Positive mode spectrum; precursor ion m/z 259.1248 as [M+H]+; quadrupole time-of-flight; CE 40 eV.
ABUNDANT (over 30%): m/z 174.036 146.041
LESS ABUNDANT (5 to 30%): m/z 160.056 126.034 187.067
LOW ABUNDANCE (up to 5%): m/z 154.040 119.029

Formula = C15H15FN2O
Smiles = CN(CC1CC1)C(=O)c1cc(F)cc2cccnc12
